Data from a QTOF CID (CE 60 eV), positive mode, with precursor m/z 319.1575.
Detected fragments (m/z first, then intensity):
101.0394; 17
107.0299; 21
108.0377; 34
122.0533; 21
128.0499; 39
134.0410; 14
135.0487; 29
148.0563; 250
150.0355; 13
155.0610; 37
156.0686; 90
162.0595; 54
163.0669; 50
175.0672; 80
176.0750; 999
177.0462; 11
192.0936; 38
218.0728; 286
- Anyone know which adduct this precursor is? [M+H]+
- Formulas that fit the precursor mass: C11H22F4N4S (+0.3 ppm), C16H19FN4O2 (+3.2 ppm), C8H23FN6O4S (+5.3 ppm), C15H23FO6 (+7.4 ppm), C9H24F2N6S2 (+9.5 ppm); 37 CHNOPSFCl formulas within 10 ppm
- Which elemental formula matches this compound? C16H19FN4O2
- Peak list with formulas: 218.0728 C11H9FN3O+, 176.0750 C10H9FN2+, 175.0672 C10H8FN2+, 162.0595 C9H7FN2+, 156.0686 C10H8N2+
- Can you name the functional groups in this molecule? urea, benzene ring, imidazole, aryl fluoride
- Can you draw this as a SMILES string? c1cc(CNC(=O)NC2(C)CCOC2)cc(F)c1-n1ccnc1
